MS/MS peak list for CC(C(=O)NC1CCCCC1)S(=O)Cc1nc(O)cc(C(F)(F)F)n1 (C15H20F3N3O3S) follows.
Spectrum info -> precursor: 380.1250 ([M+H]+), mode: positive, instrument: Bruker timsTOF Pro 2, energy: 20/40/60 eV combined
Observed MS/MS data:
72.045 <16> C3H6NO+
74.060 <86> C3H8NO+
83.086 <27> C6H11+
120.012 <14> C3H6NO2S+
126.092 <16> C7H12NO+
138.017 <16>
154.123 <100> C9H16NO+
155.131 <75> C9H17NO+
172.134 <93>
178.036 <15>
179.043 <15> C6H6F3N2O+
186.095 <30> C9H16NOS+
192.038 <46>
202.090 <52> C9H16NO2S+
209.000 <45> C6H4F3N2OS+
224.995 <68> C6H4F3N2O2S+
280.037 <29> C9H9F3N3O2S+
362.115 <34> C15H19F3N3O2S+
380.126 <41> C15H21F3N3O3S+
Collision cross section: 180.6
